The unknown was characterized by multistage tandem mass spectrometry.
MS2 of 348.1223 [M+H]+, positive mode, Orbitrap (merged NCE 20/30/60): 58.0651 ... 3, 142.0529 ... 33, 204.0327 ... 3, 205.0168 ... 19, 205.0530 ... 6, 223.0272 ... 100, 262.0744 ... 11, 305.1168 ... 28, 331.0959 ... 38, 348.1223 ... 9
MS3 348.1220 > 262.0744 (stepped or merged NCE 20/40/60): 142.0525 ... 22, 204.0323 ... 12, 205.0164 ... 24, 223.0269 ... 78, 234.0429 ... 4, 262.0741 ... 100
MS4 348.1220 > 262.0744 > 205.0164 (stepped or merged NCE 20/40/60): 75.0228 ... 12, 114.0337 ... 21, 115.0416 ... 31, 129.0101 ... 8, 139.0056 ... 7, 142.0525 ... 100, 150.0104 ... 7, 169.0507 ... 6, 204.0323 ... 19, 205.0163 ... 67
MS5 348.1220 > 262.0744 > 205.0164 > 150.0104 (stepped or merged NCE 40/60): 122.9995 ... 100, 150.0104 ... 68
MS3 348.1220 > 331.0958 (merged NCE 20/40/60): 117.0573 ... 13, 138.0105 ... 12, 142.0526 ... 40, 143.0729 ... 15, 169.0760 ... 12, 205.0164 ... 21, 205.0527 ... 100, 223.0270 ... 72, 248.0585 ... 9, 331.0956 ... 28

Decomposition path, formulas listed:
C16H19ClN5O2+ -(C3H6N2O)-> C13H13ClN3O+ -(C3H7N)-> C10H6ClN2O+ -(C2HNO)-> C8H5ClN+
C16H19ClN5O2+ -(H3N)-> C16H16ClN4O2+
{"formula": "C16H18ClN5O2", "smiles": "C(=O)(c1ccn(-c2ccc(Cl)cc2)n1)N1CCCN(C(N)=O)CC1"}
